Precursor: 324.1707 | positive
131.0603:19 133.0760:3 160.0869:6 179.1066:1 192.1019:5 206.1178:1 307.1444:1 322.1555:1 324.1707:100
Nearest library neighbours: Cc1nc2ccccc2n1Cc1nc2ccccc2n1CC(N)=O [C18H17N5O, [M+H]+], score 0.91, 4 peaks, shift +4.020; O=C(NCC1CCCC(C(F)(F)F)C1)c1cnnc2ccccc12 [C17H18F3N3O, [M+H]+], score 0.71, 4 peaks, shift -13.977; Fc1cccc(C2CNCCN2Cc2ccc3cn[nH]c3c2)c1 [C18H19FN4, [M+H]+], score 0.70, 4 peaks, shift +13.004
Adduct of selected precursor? [M+H]+
Give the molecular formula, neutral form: C19H21N3O2
Structural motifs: methoxy; tertiary amine; benzene ring; pyridine; imidazole
Q: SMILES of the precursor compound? COc1cc2c(cc1OC)CN(Cc1cn3ccccc3n1)CC2
Instrument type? Orbitrap ID-X
Energy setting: 20% (normalized)
